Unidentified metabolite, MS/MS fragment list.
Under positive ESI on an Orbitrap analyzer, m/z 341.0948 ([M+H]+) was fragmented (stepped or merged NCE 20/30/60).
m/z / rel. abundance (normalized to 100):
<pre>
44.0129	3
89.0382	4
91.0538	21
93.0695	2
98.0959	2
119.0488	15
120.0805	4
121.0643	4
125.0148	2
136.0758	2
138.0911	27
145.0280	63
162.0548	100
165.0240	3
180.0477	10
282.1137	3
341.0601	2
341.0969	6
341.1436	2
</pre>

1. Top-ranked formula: C18H16N2O3S
2. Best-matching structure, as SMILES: Cc1cc(O)c(NC(=S)NC(=O)c2cc3ccccc3o2)cc1C
